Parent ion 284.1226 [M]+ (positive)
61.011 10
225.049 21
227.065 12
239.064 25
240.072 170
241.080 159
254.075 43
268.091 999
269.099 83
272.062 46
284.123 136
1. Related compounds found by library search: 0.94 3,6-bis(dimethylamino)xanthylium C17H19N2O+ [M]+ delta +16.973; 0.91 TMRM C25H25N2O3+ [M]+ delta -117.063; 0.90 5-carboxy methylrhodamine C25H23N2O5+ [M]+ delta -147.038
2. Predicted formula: C16H18N3S+
3. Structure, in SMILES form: c12cc(=[N+](C)C)ccc-1nc1ccc(N(C)C)cc1s2
4. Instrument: Orbitrap ID-X
5. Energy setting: 60% (normalized)
